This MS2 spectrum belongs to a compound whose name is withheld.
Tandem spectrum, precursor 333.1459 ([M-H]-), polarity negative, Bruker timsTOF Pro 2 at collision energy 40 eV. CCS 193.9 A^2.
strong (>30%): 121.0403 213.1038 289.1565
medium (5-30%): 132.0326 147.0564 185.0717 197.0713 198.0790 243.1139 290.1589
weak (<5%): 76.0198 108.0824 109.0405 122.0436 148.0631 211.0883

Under [M-H]-, neutral M equals 333.1459 + 1.0073 = 334.1532 Da.
10 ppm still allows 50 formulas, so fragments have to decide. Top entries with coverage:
C17H22N2O5 +0.9 ppm, 96%
C10H19FN8O4 +5.5 ppm, 94%
C15H19FN6O2 -6.5 ppm, 96%
C16H23N4O2P -8.0 ppm, 96%
Tied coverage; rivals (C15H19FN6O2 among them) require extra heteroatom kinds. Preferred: C17H22N2O5, +0.9 ppm, RDBE 8.
Product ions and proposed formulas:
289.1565 C16H21N2O3-, loss of carbon dioxide (CO2)
243.1139 C14H15N2O2-, loss of C3H6O3
213.1038 C13H13N2O-, loss of C4H8O4
132.0326 C7H4N2O-, loss of C10H17O4
121.0403 C6H5N2O-, loss of C11H16O4
Q: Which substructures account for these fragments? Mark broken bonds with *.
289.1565 *c1ccc(C(=O)NC2CC(OCC)C23CCOCC3)nc1
243.1139 *c1ccc(C(=O)NC2CC(*)C23CCOCC3)nc1
121.0403 *NC(=O)c1ccc(*)cn1
We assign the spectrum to 6-{[(1R,3R)-3-ethoxy-7-oxaspiro[3.5]nonan-1-yl]carbamoyl}pyridine-3-carboxylic acid, formula C17H22N2O5, SMILES C1C(NC(=O)c2ccc(C(=O)O)cn2)C2(CCOCC2)C1OCC.
